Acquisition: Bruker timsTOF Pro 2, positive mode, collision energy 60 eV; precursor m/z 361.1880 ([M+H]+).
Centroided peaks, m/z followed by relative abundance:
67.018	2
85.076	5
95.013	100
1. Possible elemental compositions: C18H30ClFN2S (+1.4 ppm), C18H24N4O4 (+2.7 ppm), C10H29ClN8O2S (-4.3 ppm), C12H25N8O3P (+5.6 ppm), C15H26ClFN6O (-9.3 ppm); 57 CHNOPSFCl formulas within 10 ppm
2. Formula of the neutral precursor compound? C18H24N4O4
3. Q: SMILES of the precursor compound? CCCc1noc(CCC(=O)NC2CCN(C(=O)c3ccoc3)CC2)n1
